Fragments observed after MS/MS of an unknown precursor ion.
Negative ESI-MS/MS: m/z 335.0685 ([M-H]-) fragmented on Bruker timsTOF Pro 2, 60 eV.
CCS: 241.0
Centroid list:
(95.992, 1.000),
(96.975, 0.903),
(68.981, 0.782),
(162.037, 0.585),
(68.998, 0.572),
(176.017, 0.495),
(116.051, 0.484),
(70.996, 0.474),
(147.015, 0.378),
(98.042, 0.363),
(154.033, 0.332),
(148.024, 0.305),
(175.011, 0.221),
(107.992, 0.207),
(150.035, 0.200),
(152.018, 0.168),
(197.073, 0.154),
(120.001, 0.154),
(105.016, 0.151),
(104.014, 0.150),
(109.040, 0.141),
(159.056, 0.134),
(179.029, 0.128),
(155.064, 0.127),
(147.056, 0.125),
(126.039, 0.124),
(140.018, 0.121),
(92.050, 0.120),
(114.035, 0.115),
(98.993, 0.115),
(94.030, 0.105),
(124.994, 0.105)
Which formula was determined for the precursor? C13H14F3N2O3S-. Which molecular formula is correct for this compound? C13H15F3N2O3S. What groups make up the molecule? carboxylic acid, amide, pyrrolidine, thiazole, trifluoromethyl. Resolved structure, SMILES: CCc1nc(CC(=O)N2CCC(C(=O)O)(C(F)(F)F)C2)cs1. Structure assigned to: 1-[2-(2-ethyl-1,3-thiazol-4-yl)acetyl]-3-(trifluoromethyl)pyrrolidine-3-carboxylic acid.
